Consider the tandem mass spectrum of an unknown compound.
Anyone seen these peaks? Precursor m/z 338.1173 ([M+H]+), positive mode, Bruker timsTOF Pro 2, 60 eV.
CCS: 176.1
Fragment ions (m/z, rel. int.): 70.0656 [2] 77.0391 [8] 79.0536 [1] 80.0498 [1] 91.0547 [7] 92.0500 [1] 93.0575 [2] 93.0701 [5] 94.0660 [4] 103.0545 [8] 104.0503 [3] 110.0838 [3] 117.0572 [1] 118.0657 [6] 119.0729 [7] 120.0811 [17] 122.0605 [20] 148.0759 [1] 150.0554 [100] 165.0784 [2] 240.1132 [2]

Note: [M+H]+ assumed; M = 338.1173 - 1.0073 = 337.1100 Da.
formula_candidates=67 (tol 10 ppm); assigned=C15H19N3O4S; error=+1.2 ppm; rdbe=8
With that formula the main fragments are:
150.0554 C8H8NO2+, loss of C7H12N2O2S
122.0605 C7H8NO+, loss of C8H12N2O3S
120.0811 C8H10N+, loss of C7H10N2O4S
103.0545 C8H7+, loss of C7H13N3O4S
77.0391 C6H5+, loss of C9H15N3O4S; phenyl
So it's c1(S(=O)(=O)Nc2cc(C(=O)O)ccc2CC)c[nH]c(C(C)C)n1, which fits C15H19N3O4S.
